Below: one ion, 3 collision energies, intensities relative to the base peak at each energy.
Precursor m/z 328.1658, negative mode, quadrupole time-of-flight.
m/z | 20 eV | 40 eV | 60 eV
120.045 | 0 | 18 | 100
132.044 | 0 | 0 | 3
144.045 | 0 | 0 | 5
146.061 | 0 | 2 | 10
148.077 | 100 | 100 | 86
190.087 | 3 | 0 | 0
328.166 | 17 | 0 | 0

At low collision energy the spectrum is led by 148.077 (C9H10NO-); at high energy, 120.045 (C7H6NO-) takes over.
Q: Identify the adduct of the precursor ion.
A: [M-H]-
Q: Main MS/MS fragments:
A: 148.077 C9H10NO-, 146.061 C9H8NO-, 120.045 C7H6NO-
Q: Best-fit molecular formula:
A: C18H23N3O3
Q: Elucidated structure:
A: CCCc1noc(CCCC(=O)N2CCCc3cccc(O)c32)n1
